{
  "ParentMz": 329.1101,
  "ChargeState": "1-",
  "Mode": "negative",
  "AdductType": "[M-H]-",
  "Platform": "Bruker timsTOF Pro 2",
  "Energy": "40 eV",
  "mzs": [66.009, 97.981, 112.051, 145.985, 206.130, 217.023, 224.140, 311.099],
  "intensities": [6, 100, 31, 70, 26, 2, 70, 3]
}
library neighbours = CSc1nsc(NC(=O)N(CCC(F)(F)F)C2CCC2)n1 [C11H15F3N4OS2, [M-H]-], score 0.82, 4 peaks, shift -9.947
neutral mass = 330.1184
formula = C13H22N4O2S2
rdbe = 5
smiles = CSc1nsc(NC(=O)N(C)CC2(O)CCCCCC2)n1
